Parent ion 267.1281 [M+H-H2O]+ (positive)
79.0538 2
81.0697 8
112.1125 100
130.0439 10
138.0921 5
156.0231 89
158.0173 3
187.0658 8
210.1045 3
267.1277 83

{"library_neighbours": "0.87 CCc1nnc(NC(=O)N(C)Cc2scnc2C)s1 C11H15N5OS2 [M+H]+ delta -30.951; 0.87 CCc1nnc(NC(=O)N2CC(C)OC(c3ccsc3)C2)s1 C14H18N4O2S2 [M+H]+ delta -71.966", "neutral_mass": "284.1307", "formula": "C12H20N4O2S", "smiles": "s1c(CC)nnc1NC(=O)N(C)CC1(O)CCCC1", "instrument": "Bruker timsTOF Pro 2", "collision_energy": "20 eV", "ccs": "159.2"}
